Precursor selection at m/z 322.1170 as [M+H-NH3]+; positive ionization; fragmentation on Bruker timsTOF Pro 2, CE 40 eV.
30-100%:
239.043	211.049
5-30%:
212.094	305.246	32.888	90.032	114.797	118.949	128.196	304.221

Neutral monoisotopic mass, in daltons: 338.1354. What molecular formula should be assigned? C16H17F3N4O. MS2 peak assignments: 239.043 C11H6F3N2O+, 212.094 C13H12N2O+, 211.049 C10H6F3N2+. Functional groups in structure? amide, primary amine, benzene ring, piperidine, pyrazole, trifluoromethyl. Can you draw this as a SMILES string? NC1CCCN(C(=O)c2cccc(-n3nccc3C(F)(F)F)c2)C1.
